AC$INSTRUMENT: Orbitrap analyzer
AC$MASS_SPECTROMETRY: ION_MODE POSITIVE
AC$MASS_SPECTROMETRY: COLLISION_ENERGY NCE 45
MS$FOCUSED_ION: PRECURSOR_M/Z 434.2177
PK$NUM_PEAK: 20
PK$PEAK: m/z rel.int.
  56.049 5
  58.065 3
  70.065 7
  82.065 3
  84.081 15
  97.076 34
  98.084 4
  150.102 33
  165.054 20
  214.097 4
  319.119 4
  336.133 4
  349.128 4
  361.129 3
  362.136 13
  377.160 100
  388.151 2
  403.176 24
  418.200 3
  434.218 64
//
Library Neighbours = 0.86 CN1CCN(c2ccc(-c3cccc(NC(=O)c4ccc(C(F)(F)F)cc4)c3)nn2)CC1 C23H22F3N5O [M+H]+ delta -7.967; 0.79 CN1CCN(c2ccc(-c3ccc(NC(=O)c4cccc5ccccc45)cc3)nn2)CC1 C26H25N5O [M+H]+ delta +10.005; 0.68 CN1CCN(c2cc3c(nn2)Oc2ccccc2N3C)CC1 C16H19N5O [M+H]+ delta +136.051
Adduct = [M+H]+
Formula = C24H27N5O3
Fragments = 403.176 C23H23N4O3+; 377.160 C21H21N4O3+; 165.054 C9H9O3+; 150.102 C8H12N3+; 97.076 C5H9N2+
Smiles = COc1cc(OC)cc(C(=O)Nc2ccc(-c3ccc(N4CCN(C)CC4)nn3)cc2)c1
